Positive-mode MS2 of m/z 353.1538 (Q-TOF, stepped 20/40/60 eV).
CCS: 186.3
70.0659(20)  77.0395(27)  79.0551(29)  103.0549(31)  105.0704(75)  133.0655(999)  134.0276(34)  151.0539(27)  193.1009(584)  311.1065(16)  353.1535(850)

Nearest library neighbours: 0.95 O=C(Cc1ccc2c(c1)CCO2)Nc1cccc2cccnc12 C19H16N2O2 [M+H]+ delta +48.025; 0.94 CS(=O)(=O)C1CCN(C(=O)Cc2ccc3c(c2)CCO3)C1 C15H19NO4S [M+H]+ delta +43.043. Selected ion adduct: [M+H]+. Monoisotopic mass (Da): 352.1457. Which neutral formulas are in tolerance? C17H24N2O4S (+2.4 ppm), C20H20F4O (+4.2 ppm), C10H18F6N6O (+5.4 ppm); 70 CHNOPSFCl formulas within 10 ppm. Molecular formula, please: C17H24N2O4S. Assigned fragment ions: 134.0276 C4H8NO2S+, 133.0655 C9H9O+, 105.0704 C8H9+, 103.0549 C8H7+. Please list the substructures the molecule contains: amide; sulfonamide; benzene ring; pyrrolidine. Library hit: 1-[2-(2,3-dihydro-1-benzofuran-5-yl)acetyl]-N-(propan-2-yl)pyrrolidine-3-sulfonamide. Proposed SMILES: CC(C)NS(=O)(=O)C1CCN(C(=O)Cc2ccc3c(c2)CCO3)C1.
